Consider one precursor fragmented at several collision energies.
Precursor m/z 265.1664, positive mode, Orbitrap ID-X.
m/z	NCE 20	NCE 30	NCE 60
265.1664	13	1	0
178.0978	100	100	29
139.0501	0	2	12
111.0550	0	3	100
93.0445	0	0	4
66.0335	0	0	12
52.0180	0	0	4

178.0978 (C9H12N3O+) dominates at low energy and 111.0550 (C5H7N2O+) at high energy.
Question: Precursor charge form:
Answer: [M+H]+
Question: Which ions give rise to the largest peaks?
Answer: 178.0978 C9H12N3O+, 111.0550 C5H7N2O+, 66.0335 C4H4N+
Question: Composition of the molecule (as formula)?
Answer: C13H20N4O2
Question: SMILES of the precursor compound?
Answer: Cc1cnc(C(=O)N(C)CCN2CCOCC2)cn1
